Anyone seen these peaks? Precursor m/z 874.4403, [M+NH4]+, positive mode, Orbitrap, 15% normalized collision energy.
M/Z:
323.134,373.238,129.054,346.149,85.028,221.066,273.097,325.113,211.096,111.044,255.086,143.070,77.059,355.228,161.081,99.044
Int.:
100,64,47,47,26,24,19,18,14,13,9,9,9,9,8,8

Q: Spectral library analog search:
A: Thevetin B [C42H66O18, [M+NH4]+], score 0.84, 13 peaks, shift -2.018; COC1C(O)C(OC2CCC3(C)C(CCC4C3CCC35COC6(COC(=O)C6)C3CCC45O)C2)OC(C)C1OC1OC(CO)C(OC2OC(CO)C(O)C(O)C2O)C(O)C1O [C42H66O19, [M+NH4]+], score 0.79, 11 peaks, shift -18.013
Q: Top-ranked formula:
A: C42H64O18
Q: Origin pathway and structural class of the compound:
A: Terpenoids / Steroids / Cardenolides
Q: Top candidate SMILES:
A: C=C1C(C2=CC(=O)OC2)CCC2(O)C1CC1C2CCC2CC(OC3OC(C)C(OC4OC(COC5OC(CO)C(O)C(O)C5O)C(O)C(O)C4O)C(OC)C3O)CCC21C
